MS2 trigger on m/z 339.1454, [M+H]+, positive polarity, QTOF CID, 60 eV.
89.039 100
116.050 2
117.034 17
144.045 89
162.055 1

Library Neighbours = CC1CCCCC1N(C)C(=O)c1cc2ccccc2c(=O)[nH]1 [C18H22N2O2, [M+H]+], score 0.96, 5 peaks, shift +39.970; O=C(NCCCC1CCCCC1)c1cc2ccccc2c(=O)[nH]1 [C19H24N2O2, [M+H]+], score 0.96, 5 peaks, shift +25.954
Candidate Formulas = C18H18N4O3 (+0.7 ppm), C10H22N6O5S (+2.6 ppm), C16H15FN8 (-6.6 ppm), C13H24FN2O5P (-7.6 ppm); 55 CHNOPSFCl formulas within 10 ppm
Formula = C18H18N4O3
Rdbe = 12
Smiles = Cc1noc(C2CCN(C(=O)c3cc4ccccc4c(=O)[nH]3)CC2)n1
Name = 3-[4-(3-methyl-1,2,4-oxadiazol-5-yl)piperidine-1-carbonyl]-1,2-dihydroisoquinolin-1-one
